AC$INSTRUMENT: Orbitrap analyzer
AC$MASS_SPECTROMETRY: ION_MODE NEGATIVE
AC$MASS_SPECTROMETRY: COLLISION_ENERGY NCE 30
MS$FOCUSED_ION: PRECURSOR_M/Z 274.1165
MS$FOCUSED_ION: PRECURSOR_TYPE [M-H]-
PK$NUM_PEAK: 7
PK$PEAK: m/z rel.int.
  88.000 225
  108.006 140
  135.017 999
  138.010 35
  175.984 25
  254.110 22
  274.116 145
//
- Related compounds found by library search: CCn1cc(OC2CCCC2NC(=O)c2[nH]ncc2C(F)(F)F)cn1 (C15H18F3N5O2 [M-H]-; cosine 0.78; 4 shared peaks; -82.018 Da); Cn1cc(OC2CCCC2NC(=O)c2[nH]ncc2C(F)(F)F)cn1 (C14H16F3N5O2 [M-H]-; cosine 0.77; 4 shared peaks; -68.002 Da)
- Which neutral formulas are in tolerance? C15H15F2N3 (+1.4 ppm), C12H16F3N3O (-2.8 ppm), C9H17N5O5 (+2.9 ppm), C7H19F2N5O2S (+3.7 ppm); 6 CHNOPSFCl formulas within 5 ppm
- Based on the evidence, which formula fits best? C12H16F3N3O
- Inferred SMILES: CC(C)C1CC(NC(=O)c2[nH]ncc2C(F)(F)F)C1
